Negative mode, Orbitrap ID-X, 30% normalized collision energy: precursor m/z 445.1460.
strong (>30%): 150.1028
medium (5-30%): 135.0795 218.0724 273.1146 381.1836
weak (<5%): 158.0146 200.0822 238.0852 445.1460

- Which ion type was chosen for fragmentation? [M-H]-
- Neutral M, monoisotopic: 446.1536
- Candidate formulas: C20H23FN6O3S (-0.8 ppm), C30H22O4 (+3.3 ppm), C27H26O4S (-4.3 ppm); 120 CHNOPSFCl formulas within 5 ppm
- Chemical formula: C20H23FN6O3S
- Precursor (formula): C20H22FN6O3S-
- Proposed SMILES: S(=O)(=O)(c1c(C)n[nH]c1C)N(C)C1CN(c2ncnc(-c3ccc(OC)cc3)c2F)C1
